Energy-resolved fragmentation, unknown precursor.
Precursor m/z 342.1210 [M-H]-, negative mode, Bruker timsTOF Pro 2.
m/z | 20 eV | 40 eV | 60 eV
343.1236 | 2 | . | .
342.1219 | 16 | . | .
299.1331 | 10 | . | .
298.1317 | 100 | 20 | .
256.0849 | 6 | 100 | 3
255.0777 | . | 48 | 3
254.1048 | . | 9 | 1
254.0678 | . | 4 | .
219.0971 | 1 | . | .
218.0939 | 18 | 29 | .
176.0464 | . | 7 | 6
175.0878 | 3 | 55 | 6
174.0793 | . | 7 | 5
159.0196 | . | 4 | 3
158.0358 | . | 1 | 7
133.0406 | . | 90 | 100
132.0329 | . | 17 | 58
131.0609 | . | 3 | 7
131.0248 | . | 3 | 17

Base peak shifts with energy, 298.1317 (C15H16N5O2-) first, then 133.0406 (C7H5N2O-) at the top of the ramp.
- Formula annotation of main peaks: 298.1317 C15H16N5O2-; 256.0849 C12H10N5O2-; 218.0939 C11H12N3O2-; 175.0878 C10H11N2O-; 133.0406 C7H5N2O-; 131.0248 C7H3N2O-
- What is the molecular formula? C16H17N5O4
- Structure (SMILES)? CC(C)n1c(=O)[nH]c2ccc(C(=O)Nc3ccn(CC(=O)O)n3)cc21
- Name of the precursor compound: 2-{3-[2-oxo-3-(propan-2-yl)-2,3-dihydro-1H-1,3-benzodiazole-5-amido]-1H-pyrazol-1-yl}acetic acid
